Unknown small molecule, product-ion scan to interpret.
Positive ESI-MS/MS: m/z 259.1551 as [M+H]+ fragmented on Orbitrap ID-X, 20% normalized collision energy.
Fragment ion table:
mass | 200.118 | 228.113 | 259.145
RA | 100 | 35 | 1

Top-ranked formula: C14H18N4O. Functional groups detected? amide; nitrile; pyridine; piperidine. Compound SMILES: CNC(=O)C1CCCCN1c1ccc(C#N)c(C)n1.
